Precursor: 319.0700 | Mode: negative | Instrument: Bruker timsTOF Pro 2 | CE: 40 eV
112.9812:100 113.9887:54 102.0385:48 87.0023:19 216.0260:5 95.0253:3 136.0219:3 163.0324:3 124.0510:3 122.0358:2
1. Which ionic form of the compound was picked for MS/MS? [M-H]-
2. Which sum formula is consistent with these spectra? C14H16N4OS2
3. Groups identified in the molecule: urea; thioether; benzene ring
4. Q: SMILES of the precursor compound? c1(-c2nnc(CNC(=O)N3CCSCC3)s2)ccccc1
